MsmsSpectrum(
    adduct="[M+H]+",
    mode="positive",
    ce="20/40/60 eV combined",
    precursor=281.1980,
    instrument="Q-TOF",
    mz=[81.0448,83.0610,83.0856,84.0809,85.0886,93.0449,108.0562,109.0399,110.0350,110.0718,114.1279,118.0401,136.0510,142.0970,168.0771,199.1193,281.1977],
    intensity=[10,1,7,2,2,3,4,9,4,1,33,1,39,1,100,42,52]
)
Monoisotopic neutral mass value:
280.1899
What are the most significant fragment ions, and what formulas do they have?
199.1193 C8H15N4O2+, 168.0771 C7H10N3O2+, 136.0510 C6H6N3O+, 114.1279 C7H16N+, 110.0350 C4H4N3O+, 109.0399 C5H5N2O+, 83.0856 C6H11+, 81.0448 C4H5N2+
What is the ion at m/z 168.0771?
C7H10N3O2+
What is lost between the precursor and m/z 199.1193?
C6H10
Neutral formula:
C14H24N4O2
Note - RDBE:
5
Detected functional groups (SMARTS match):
methoxy, urea, pyrazole
Suggested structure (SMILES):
COCCn1cc(NC(=O)N(C)C(C)C2(C)CC2)cn1
